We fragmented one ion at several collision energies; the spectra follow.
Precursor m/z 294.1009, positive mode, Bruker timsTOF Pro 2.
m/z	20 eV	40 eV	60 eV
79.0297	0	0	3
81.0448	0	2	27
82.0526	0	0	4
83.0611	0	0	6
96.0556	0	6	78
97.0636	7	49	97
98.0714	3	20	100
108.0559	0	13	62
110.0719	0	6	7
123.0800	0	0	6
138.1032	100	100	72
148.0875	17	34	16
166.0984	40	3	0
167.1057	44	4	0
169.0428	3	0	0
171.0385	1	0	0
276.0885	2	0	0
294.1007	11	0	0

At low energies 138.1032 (C7H12N3+) dominates the spectrum; 98.0714 (C4H8N3+) does so at high energies.
Q: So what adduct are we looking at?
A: [M+H]+
Q: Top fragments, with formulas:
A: 166.0984 C8H12N3O+, 148.0875 C8H10N3+, 138.1032 C7H12N3+, 108.0559 C5H6N3+, 98.0714 C4H8N3+, 96.0556 C4H6N3+, 81.0448 C4H5N2+
Q: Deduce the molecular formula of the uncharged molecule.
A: C14H16ClN3O2
Q: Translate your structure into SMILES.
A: Cn1ccc(NC(=O)C(C)(C)Oc2ccc(Cl)cc2)n1
Q: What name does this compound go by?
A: 2-(4-chlorophenoxy)-2-methyl-N-(1-methyl-1H-pyrazol-3-yl)propanamide
